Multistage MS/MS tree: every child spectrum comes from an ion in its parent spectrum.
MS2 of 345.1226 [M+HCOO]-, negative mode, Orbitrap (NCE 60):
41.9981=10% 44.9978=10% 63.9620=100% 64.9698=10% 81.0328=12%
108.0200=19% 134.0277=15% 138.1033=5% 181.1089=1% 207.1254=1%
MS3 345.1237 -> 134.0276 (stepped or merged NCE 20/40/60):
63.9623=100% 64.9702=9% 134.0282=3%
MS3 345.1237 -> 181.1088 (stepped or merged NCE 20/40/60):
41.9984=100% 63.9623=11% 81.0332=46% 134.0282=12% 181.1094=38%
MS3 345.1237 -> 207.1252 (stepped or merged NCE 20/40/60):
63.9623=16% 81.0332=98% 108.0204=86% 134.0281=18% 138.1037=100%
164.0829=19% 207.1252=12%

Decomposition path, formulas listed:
C13H21N4O5S- -(C9H13N3O3)-> C4H8NO2S-
C13H21N4O5S- -(C5H8O4S)-> C8H13N4O-
C13H21N4O5S- -(C3H6O4S)-> C10H15N4O-
Q: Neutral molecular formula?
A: C12H20N4O3S
Q: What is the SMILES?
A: C1CS(=O)(=O)CCN1C(=O)Nc1cnn(C(C)(C)C)c1
